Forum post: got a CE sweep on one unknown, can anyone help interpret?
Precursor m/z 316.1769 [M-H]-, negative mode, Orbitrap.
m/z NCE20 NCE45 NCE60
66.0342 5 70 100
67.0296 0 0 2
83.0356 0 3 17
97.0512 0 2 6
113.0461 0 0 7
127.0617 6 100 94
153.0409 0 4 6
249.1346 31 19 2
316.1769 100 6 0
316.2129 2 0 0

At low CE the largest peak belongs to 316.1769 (C16H22N5O2-); by high CE, 66.0342 (C4H4N-) is largest.
FRAGMENTS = 249.1346 C12H17N4O2-, 127.0617 C4H7N4O-, 83.0356 C2H3N4-, 66.0342 C4H4N-
FORMULA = C16H23N5O2
SMILES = n1(C2(CC(=O)Nc3n[nH]c(COC)n3)CCCCC2)cccc1
